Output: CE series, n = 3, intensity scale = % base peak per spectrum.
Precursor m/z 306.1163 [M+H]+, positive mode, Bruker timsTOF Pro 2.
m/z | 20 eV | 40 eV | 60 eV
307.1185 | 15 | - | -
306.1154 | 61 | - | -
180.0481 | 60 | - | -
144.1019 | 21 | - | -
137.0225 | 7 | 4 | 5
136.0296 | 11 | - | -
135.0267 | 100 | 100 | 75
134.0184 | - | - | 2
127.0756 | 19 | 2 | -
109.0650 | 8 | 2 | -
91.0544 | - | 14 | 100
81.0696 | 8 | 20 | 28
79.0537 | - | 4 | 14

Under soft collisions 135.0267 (C8H7S+) leads; under hard collisions 91.0544 (C7H7+) leads.
1. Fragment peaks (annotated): 180.0481 C9H10NOS+, 144.1019 C7H14NO2+, 135.0267 C8H7S+, 127.0756 C7H11O2+, 91.0544 C7H7+, 81.0696 C6H9+, 79.0537 C6H7+
2. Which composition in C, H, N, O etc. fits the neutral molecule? C16H19NO3S
3. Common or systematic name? 4-(2,3-dihydro-1-benzothiophene-3-amido)cyclohexane-1-carboxylic acid
4. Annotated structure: C1CC(C(=O)O)CCC1NC(=O)C1CSc2ccccc21
